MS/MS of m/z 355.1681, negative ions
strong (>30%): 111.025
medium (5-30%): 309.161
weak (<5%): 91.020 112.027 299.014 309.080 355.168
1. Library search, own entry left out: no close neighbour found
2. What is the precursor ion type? [M+HCOO]-
3. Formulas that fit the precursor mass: C13H24F2N2O4 (-1.7 ppm), C16H23FN2O3 (+2.0 ppm), C11H24ClFN6O (+4.8 ppm), C16H26N2O2S (-5.2 ppm), C9H20F2N8O2 (+7.0 ppm); 26 CHNOPSFCl formulas within 10 ppm
4. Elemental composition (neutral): C16H23FN2O3
5. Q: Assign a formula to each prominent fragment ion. 309.161 C16H22FN2O3-; 111.025 C6H4FO-
6. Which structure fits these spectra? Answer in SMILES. CCC(CNC(=O)N1CCCC(O)C1)Oc1ccccc1F
7. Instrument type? Bruker timsTOF Pro 2
8. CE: stepped 20/40/60 eV
9. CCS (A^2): 184.0
